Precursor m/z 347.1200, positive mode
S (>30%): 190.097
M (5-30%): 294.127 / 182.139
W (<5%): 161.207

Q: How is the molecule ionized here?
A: [M+H]+
Q: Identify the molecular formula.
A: C18H16F2N2O3
Q: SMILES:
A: O=C1CCN(C(=O)c2ccc(Oc3ccc(F)c(F)c3)cc2)CCN1
Q: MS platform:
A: Bruker timsTOF Pro 2
Q: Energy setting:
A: 40 eV
Q: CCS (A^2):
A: 204.7
